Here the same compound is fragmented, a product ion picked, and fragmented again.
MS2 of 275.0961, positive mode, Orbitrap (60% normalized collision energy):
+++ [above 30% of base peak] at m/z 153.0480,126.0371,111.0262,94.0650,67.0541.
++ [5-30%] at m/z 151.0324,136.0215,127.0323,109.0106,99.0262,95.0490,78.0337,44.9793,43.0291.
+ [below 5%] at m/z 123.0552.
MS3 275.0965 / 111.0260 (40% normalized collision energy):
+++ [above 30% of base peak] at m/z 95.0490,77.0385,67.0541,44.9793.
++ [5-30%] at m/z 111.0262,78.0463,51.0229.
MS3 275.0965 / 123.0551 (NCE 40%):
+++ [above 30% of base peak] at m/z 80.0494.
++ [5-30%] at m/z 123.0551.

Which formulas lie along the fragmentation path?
C13H15N4OS+, minus C7H8N2S gives C6H7N2O+
Adduct	[M+H]+
Formula	C13H14N4OS
Smiles	Nc1nc2c(s1)CC(NC(=O)c1ccncc1)CC2
